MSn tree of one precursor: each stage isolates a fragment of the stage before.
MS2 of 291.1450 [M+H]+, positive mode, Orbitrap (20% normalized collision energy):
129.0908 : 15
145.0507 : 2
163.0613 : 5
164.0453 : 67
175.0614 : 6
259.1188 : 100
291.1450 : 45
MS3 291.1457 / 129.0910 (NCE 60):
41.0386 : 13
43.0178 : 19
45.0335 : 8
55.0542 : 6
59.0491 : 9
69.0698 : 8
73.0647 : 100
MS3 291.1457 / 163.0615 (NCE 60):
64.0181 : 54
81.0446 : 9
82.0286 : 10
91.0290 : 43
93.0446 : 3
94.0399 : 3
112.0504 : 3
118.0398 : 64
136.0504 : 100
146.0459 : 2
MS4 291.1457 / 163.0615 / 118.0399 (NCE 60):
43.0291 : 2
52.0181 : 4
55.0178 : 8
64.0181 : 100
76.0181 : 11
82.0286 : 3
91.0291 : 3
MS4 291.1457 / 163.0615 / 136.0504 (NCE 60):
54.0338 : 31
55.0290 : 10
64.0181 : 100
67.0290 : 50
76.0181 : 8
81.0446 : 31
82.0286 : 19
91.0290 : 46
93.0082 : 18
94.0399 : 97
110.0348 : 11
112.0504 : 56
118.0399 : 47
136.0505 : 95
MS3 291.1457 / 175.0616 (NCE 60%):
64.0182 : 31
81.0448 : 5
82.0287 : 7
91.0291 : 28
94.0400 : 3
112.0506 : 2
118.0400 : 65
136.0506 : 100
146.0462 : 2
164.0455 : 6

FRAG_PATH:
C14H19N4O3+, minus C7H6N4O gives C7H13O2+
C14H19N4O3+, minus C7H12O2 gives C7H7N4O+, minus CH3NO gives C6H4N3+
C14H19N4O3+, minus C7H12O2 gives C7H7N4O+, minus CHN gives C6H6N3O+
C14H19N4O3+, minus C6H12O2 gives C8H7N4O+
Q: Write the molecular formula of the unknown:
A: C14H18N4O3
Q: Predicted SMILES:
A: COC(=O)C(C)(C)CCNC(=O)c1ccnc2nc[nH]c12
